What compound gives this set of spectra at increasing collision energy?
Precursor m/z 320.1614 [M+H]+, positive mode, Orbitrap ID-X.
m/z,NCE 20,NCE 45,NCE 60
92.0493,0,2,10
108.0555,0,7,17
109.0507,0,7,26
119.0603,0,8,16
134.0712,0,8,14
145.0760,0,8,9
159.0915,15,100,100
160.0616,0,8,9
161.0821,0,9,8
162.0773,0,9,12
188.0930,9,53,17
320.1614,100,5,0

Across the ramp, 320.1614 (C17H18N7+) is the base peak at the low end and 159.0915 (C10H11N2+) at the high end.
Question: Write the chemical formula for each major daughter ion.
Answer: 188.0930 C9H10N5+; 162.0773 C7H8N5+; 159.0915 C10H11N2+; 119.0603 C7H7N2+
Question: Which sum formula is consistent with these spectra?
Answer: C17H17N7
Question: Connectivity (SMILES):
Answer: Cc1cc(N2CC(n3c(C)nc4ccccc43)C2)n2ncnc2n1
